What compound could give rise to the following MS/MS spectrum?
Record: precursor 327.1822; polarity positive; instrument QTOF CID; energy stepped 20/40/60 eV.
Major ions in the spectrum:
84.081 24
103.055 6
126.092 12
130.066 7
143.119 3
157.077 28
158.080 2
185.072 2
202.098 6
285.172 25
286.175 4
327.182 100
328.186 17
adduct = [M+H]+
neutral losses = C2H2O (ketene) to 285.172
formula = C18H22N4O2
rdbe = 10
groups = amide, benzene ring, piperidine, pyrazole
smiles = CC(=O)N1CCC(NC(=O)Cn2cc(-c3ccccc3)cn2)CC1
